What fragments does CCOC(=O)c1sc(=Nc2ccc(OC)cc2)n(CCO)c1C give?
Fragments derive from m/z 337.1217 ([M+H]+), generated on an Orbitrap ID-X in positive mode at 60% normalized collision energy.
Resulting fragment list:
- 265.0641 , 1.000
- 249.0328 , 0.304
- 250.0405 , 0.221
- 309.0906 , 0.160
- 129.9955 , 0.159
- 157.0064 , 0.142
- 264.0564 , 0.138
- 247.0535 , 0.136
- 88.0213 , 0.118
- 114.0370 , 0.100
- 122.0598 , 0.098
- 129.0115 , 0.097
- 45.0334 , 0.092
- 221.0745 , 0.090
- 86.0598 , 0.089
- 221.0377 , 0.083
